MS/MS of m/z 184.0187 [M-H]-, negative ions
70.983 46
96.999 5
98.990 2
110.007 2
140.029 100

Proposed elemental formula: C6H7N3O2S
Annotated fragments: 140.029 C5H6N3S-
Molecular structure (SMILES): C1Sc2cnnn2CC1C(=O)O
Which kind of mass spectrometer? Orbitrap ID-X
Which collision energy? NCE 20%
